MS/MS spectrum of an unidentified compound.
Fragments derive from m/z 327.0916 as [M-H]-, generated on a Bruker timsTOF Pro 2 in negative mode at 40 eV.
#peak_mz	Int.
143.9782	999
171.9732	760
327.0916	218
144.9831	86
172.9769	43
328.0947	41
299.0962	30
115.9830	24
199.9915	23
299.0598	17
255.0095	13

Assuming [M-H]-, what neutral mass results? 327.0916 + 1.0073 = 328.0989 Da.
Taking C15H18ClFN2O3 from the 69 candidates at 10 ppm (-0.4 ppm error, RDBE 7).
Major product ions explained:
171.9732 C7H2ClFO2-, loss of C8H15N2O
143.9782 C6H2ClFO-, loss of C9H15N2O2
Fragment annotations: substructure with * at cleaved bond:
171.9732 *C(=O)c1cc(F)c(O)c(Cl)c1
143.9782 *c1cc(F)c(O)c(Cl)c1
The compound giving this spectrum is 4-(3-chloro-5-fluoro-4-hydroxybenzoyl)-1,3-diethylpiperazin-2-one, C15H18ClFN2O3, SMILES CCC1C(=O)N(CC)CCN1C(=O)c1cc(F)c(O)c(Cl)c1.
